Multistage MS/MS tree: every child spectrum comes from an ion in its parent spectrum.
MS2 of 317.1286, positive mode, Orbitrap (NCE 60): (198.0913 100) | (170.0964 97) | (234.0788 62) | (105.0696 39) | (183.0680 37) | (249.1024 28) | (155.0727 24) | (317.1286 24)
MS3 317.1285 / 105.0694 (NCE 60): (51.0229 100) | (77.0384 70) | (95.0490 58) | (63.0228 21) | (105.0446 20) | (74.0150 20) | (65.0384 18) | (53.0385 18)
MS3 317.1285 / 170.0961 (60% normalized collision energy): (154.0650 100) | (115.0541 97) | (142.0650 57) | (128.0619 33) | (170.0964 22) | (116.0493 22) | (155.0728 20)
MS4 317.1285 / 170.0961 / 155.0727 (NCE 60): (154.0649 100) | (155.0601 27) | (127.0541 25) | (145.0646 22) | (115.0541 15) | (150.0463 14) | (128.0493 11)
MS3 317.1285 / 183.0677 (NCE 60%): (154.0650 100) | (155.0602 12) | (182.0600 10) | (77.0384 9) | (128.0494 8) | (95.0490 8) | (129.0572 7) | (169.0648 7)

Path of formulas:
C20H17N2O2+, minus C12H8N2O2 gives C8H9+
{"adduct": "[M+H]+", "formula": "C20H16N2O2", "smiles": "Cc1ccc(-n2c(-c3ccco3)nc3ccccc3c2=O)c(C)c1"}
